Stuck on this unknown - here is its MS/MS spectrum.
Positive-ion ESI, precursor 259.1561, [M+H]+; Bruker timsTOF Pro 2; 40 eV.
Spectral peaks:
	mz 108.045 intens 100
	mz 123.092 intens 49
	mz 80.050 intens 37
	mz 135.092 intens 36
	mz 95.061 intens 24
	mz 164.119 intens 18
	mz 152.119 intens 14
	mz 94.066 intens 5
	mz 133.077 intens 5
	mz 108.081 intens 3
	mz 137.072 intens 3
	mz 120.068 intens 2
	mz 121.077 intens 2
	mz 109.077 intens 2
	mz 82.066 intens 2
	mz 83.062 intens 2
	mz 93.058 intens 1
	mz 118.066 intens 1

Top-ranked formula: C14H18N4O. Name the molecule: 2-{[3-(1-methyl-1H-pyrazol-4-yl)pyrrolidin-1-yl]methyl}pyridin-3-ol. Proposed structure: Cn1cc(C2CCN(Cc3ncccc3O)C2)cn1.
